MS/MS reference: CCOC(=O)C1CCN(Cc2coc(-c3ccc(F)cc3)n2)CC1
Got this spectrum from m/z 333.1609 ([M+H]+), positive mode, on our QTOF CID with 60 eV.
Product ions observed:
**abundant (30-100%)** 101.0388, 121.0451
**less abundant (5-30%)** 75.0226 [C6H3+], 148.0562 [C9H7FN+]
**low abundance (0-5%)** 95.0294 [C6H4F+], 129.0449, 142.0867 [C7H12NO2+]
CCS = 182.4
